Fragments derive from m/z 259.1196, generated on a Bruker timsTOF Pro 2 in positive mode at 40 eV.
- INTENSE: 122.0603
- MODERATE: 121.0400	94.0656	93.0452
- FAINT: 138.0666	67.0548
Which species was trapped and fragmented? [M+H]+
Possible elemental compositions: C13H14N4O2 (+2.5 ppm), C9H19FO7 (+3.3 ppm), C12H19ClN2O2 (-4.6 ppm), C8H15ClN8 (+5.8 ppm), C10H20F2O3S (+8.5 ppm); 16 CHNOPSFCl formulas within 10 ppm
Top-ranked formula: C13H14N4O2
Which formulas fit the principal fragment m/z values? 122.0603 C7H8NO+; 121.0400 C6H5N2O+; 94.0656 C6H8N+; 93.0452 C5H5N2+
Identify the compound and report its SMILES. Cc1cc(C(=O)Nc2cccc(C(N)=O)n2)c(C)[nH]1
